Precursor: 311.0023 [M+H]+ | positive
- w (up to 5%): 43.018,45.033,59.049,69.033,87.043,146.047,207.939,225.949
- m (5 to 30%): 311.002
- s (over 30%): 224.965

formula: C12H11BrN2O3
smiles: c1(Br)ccc2ncn(CC(C)C(=O)O)c(=O)c2c1
instrument: Orbitrap ID-X
collision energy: NCE 45
